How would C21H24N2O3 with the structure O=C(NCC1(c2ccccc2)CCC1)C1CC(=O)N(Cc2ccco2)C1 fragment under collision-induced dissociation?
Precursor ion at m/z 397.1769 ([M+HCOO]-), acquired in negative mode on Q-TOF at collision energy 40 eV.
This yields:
Mass = 351.176 323.153 242.118 214.087 186.093 82.030
Abundance = 3.5 3.1 100.0 6.5 3.0 7.9
annotation = - [C20H21NO3-] [C15H16NO2-] [C13H12NO2-] [C12H12NO-] [C4H4NO-]
CCS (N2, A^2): 198.1
